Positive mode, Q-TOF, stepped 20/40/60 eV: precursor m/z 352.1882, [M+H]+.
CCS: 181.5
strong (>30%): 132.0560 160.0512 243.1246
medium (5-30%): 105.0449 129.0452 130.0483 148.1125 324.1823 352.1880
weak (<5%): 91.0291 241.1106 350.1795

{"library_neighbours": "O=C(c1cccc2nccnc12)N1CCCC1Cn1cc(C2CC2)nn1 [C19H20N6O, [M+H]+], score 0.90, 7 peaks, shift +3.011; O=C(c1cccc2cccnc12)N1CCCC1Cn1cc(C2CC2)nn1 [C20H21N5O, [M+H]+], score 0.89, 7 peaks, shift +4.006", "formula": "C18H21N7O", "groups": "amide; pyridine; pyrrolidine; imidazole", "smiles": "Cc1nc2c(C(=O)N3CCCC3Cn3cc(C4CC4)nn3)ccnc2[nH]1"}
